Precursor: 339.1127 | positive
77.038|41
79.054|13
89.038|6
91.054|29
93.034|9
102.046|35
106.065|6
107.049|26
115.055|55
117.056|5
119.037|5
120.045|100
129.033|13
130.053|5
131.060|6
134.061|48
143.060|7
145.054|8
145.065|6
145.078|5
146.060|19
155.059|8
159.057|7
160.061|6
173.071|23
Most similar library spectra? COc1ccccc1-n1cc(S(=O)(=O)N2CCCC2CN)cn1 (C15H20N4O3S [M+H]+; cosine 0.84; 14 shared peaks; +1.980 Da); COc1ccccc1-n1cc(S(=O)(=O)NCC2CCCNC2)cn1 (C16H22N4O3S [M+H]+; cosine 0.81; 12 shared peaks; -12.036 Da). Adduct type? [M+H]+. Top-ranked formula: C14H18N4O4S. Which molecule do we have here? (2R)-2-[N-methyl-1-(2-methoxyphenyl)-1H-pyrazole-4-sulfonamido]propanamide. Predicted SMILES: C(C)(C(N)=O)N(C)S(=O)(=O)c1cnn(-c2ccccc2OC)c1. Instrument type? Bruker timsTOF Pro 2. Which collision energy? 60 eV. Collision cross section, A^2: 176.7.
